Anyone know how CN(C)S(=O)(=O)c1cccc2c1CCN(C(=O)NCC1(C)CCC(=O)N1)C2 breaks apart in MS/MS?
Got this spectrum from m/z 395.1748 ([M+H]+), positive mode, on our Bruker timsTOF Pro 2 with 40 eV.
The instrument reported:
mz,intensity
112.076,12
115.055,8
116.057,9
117.071,99
130.066,8
132.082,8
155.082,65
158.060,8
179.017,15
196.044,10
212.073,20
222.022,18
224.040,9
241.102,100
267.080,86
286.157,19
CCS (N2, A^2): 181.4
